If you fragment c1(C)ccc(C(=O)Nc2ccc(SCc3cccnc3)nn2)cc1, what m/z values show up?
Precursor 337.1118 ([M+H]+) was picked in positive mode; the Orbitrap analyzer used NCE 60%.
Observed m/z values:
strong (>30%): 119.0488 [C8H7O+]
medium (5-30%): 91.0539 [C7H7+] 109.0644 119.0596
weak (<5%): 65.0383 92.0491 [C6H6N+] 93.0569 [C6H7N+] 124.0211 [C6H6NS+]
